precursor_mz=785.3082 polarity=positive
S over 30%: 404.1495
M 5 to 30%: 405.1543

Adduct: [2M+Na]+
Neutral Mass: 381.1601
Formula: C20H20FN5O2
Fragments: 404.1495 C20H20FN5NaO2+
Rdbe: 13
Instrument: Bruker timsTOF Pro 2
Collision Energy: 20/40/60 eV combined
Ccs: 280.3
